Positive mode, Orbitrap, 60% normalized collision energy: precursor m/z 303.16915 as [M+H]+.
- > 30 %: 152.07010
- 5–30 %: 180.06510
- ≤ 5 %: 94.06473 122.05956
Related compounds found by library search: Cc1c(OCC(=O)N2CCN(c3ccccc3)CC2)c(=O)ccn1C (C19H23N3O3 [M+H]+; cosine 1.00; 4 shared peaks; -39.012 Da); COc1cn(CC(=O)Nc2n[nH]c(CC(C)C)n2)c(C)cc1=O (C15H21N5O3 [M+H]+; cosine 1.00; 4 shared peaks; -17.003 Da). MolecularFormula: C17H22N2O3. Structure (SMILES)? COc1cn(CC(=O)NCC2CC3C=CC2C3)c(C)cc1=O.
